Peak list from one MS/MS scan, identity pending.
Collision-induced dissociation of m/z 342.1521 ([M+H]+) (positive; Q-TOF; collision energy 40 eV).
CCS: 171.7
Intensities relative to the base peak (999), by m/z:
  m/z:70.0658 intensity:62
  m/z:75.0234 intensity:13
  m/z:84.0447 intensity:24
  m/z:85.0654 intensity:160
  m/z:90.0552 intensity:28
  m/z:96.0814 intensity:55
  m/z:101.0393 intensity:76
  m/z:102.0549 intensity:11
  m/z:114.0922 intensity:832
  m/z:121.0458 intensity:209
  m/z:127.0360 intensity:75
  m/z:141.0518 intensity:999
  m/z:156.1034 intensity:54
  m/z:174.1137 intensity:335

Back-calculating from [M+H]+, 342.1521 - 1.0073 yields a neutral mass of 341.1448 Da.
Within 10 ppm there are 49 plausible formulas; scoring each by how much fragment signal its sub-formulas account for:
C12H19N7O5 +0.2 ppm, 93%
C17H21F2NO4 +2.8 ppm, 100%
C11H23N3O9 +4.1 ppm, 90%
Of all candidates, C17H21F2NO4 explains the product ions best (+2.8 ppm, RDBE 7).
Assign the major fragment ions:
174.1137 C8H16NO3+, loss of C9H6F2O
141.0518 C8H7F2+, loss of C9H15NO4
127.0360 C7H5F2+, loss of C10H17NO4
114.0922 C6H12NO+, loss of C11H10F2O3
96.0814 C6H10N+, loss of C11H12F2O4
85.0654 C5H9O+, loss of C12H13F2NO3
70.0658 C4H8N+, loss of C13H14F2O4
Substructures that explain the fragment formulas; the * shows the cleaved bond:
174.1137 *N(CCC(=O)O)CC1CCCO1
141.0518 *CCc1cc(F)ccc1F
127.0360 *Cc1cc(F)ccc1F
114.0922 *CN(*)CC1CCCO1
Compound: C1COC(CN(CCC(=O)O)C(=O)CCc2cc(F)ccc2F)C1; Formula: C17H21F2NO4
Any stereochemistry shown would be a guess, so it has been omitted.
